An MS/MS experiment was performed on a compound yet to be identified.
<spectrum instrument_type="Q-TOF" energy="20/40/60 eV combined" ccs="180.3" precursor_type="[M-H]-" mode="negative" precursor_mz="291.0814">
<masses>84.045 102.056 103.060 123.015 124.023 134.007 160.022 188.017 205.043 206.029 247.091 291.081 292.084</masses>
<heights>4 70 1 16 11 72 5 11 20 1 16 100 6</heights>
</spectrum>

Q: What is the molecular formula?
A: C14H16N2O3S
Q: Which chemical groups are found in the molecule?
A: carboxylic acid; amide; benzene ring; thiazole
Q: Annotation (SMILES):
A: O=C(O)CCCNC(=O)CCc1nc2ccccc2s1
